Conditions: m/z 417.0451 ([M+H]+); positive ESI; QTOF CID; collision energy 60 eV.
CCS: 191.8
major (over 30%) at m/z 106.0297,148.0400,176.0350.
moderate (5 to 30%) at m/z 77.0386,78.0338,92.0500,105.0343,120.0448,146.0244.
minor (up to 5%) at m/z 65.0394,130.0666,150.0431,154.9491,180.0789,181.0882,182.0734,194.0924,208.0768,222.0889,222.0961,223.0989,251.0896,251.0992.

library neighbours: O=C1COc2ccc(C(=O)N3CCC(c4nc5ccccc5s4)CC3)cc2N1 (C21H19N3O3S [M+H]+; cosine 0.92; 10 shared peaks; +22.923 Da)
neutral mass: 416.0372
formula: C19H17BrN2O4
fragments: 176.0350 C9H6NO3+; 148.0400 C8H6NO2+; 106.0297 C6H4NO+
smiles: c1cc(Br)ccc1C1CN(C(=O)c2ccc3c(c2)NC(=O)CO3)CCO1
name: 6-[2-(4-bromophenyl)morpholine-4-carbonyl]-3,4-dihydro-2H-1,4-benzoxazin-3-one
